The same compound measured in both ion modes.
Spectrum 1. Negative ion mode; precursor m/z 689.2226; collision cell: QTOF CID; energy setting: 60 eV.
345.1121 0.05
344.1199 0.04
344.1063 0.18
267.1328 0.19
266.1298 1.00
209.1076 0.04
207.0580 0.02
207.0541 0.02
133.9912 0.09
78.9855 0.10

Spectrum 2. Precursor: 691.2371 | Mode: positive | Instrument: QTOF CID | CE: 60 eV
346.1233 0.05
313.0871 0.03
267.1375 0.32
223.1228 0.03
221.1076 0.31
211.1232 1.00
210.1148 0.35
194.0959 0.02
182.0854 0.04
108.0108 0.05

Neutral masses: 345.1149 from 689.2226 as [2M-H]-, 345.1149 from 691.2371 as [2M+H]+.
What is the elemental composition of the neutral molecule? C17H19N3O3S
Write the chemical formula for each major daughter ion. from the [2M+H]+ precursor, 223.1228 C15H15N2+, 221.1076 C15H13N2+, 211.1232 C14H15N2+, 108.0108 C2H6NO2S+
In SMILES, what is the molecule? CCn1c2ccccc2c2cc(NC(=O)CNS(C)(=O)=O)ccc21
Name: N-(9-ethyl-9H-carbazol-3-yl)-2-methanesulfonamidoacetamide
